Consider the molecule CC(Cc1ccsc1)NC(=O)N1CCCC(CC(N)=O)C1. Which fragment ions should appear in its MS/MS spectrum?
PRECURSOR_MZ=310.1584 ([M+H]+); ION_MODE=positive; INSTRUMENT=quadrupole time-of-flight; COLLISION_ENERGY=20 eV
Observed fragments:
peak_mz, Intensity, annotation
126.0919, 51, C7H12NO+
143.1186, 100, C7H15N2O+
169.0980, 36, C8H13N2O2+
212.1403, 4, C10H18N3O2+
310.1592, 33, C15H24N3O2S+
CCS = 166.3
